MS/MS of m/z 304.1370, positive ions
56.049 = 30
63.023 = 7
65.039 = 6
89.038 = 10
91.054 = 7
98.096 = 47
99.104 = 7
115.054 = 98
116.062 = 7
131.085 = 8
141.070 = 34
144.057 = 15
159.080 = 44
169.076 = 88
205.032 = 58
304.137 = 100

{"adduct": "[M+H]+", "neutral_mass": "303.1293", "formula": "C17H21NO2S", "fragments": "205.032 C11H9O2S+, 141.070 C11H9+, 98.096 C6H12N+", "smiles": "Cc1ccc2cc(S(=O)(=O)N3CCC(C)CC3)ccc2c1", "instrument": "Orbitrap ID-X, MSn scans merged into one pseudo-MS2", "collision_energy": "stepped or merged NCE 20/30/40/60"}
